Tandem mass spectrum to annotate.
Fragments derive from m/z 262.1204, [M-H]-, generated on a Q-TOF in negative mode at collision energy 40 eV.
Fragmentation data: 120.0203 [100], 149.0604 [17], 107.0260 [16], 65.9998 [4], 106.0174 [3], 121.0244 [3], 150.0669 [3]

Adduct [M-H]- -> M = 262.1204 + 1.0073 = 263.1277 Da
10 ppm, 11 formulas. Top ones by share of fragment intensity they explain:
C13H17N3O3 +2.6 ppm, 98%
C11H22NO4P -3.7 ppm, 86%
C12H22ClNO3 -4.4 ppm, 81%
Note: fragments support C13H17N3O3 best. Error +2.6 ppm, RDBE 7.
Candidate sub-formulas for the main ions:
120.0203 C5H2N3O-, loss of C8H14O2
107.0260 C5H3N2O-, loss of C8H13NO2
106.0174 C5H2N2O-, loss of C8H14NO2
The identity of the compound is C1(N(CC)C(=O)c2cnc(C(=O)O)cn2)CCCC1, formula C13H17N3O3.
